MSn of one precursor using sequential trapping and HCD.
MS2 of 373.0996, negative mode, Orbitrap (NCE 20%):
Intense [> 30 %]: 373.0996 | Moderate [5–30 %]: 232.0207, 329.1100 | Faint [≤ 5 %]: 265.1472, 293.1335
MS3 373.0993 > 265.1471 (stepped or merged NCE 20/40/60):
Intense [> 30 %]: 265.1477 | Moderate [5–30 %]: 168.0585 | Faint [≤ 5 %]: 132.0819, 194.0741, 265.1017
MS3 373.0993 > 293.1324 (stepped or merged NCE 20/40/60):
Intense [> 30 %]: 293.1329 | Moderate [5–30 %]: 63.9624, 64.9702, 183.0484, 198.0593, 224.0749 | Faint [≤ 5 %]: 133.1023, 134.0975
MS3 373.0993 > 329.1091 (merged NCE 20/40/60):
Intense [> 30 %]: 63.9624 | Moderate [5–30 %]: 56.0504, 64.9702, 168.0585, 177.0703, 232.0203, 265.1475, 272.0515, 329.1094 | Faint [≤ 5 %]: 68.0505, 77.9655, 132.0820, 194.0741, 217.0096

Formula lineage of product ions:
C16H22ClN2O4S- -(CHClO2)-> C15H21N2O2S-
C16H22ClN2O4S- -(CO2)-> C15H22ClN2O2S-
Adduct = [M-H]-
Formula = C16H23ClN2O4S
Smiles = CC(C)c1ccc(Cl)c(S(=O)(=O)NC2CCN(CC(=O)O)CC2)c1
